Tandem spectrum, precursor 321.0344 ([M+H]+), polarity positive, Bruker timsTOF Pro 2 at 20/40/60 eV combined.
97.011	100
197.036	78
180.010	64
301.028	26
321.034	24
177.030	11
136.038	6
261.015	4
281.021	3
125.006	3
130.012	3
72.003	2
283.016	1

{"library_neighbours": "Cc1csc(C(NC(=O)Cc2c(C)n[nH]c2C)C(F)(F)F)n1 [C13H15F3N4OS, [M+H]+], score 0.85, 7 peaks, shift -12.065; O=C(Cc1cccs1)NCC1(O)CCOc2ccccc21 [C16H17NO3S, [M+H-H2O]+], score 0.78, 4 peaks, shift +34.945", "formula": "C12H11F3N2OS2", "neutral_losses": "FH (hydrogen fluoride) to 301.028", "smiles": "Cc1csc(C(NC(=O)Cc2cccs2)C(F)(F)F)n1"}
